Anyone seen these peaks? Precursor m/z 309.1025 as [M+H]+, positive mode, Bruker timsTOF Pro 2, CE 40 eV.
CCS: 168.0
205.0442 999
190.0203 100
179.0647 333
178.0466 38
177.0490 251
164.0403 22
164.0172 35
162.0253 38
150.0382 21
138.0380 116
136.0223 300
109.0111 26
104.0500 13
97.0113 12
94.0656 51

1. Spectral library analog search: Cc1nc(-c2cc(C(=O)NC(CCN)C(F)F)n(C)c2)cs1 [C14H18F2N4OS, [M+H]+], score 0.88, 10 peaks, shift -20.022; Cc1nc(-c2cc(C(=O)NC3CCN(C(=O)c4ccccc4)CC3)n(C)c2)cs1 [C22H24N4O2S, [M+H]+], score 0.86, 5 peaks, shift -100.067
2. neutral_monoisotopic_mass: 308.0943
3. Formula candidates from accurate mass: C14H22Cl2O3 (+2.0 ppm), C13H16N4O3S (+3.0 ppm), C16H12F4N2 (+5.1 ppm), C8H14F2N8OS (-8.8 ppm); 55 CHNOPSFCl formulas within 10 ppm
4. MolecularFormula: C13H16N4O3S
5. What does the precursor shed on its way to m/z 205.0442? C3H8N2O2
6. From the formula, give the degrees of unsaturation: 8
7. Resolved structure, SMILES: Cc1nc(-c2cc(C(=O)NCC(O)C(N)=O)n(C)c2)cs1
